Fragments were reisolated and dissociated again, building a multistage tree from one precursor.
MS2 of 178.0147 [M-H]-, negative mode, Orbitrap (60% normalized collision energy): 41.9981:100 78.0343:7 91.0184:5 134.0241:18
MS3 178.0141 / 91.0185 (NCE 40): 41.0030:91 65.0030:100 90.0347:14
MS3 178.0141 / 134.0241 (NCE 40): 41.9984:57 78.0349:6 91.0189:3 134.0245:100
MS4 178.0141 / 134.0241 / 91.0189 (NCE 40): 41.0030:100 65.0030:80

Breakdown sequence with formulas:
C8H4NO4-, minus CO2 gives C7H4NO2-, minus CHNO gives C6H3O-
1. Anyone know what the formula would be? C8H5NO4
2. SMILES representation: O=C(O)c1cccc2[nH]c(=O)oc12
